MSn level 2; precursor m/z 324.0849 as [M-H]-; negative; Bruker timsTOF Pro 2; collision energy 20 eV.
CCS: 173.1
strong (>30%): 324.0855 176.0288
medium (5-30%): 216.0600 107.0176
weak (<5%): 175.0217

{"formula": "C14H19N3O2S2", "smiles": "CC(C)S(=O)(=O)CCCSc1nnc(-c2ccccc2)[nH]1"}
